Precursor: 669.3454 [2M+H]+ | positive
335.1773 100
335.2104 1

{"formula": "C18H23FN2O3", "instrument": "Bruker timsTOF Pro 2", "collision_energy": "20 eV", "ccs": "259.0"}
